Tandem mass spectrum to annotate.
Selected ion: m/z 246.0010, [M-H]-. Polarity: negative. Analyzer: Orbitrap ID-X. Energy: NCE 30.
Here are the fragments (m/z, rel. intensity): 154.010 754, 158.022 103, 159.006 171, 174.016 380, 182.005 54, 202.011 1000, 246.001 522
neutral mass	247.0092
precursor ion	C9H3F3NO4-
formula	C9H4F3NO4
rdbe	7
smiles	c12[nH]c(=O)cc(C(F)(F)F)c1cc(C(=O)O)o2
